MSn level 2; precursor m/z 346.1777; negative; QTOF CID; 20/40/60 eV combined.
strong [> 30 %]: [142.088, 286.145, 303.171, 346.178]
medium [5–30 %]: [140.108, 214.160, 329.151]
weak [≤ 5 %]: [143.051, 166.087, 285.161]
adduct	[M-H]-
formula	C18H25N3O4
smiles	Cc1ccccc1C(CC(=O)N1CCCC(C)C1C(=O)O)NC(N)=O
